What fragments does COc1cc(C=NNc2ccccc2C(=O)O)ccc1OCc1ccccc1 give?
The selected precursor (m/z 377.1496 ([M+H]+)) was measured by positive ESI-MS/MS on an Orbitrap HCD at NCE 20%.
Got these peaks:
dominant, 30-100% at m/z 240.1012 [C15H14NO2+], 138.0544 [C7H8NO2+], 137.0466 [C7H7NO2+].
intermediate, 5-30% at m/z 120.0439 [C7H6NO+], 91.0538 [C7H7+], 94.0647 [C6H8N+], 359.1382 [C22H19N2O3+], 377.1490 [C22H21N2O4+], 333.1592 [C21H21N2O2+], 242.1043 [C14H14N2O2+], 163.0497 [C8H7N2O2+], 286.0930 [C15H14N2O4+].
minor, 0-5% at m/z 181.0644 [C13H9O+], 107.0599, 119.0599 [C7H7N2+].
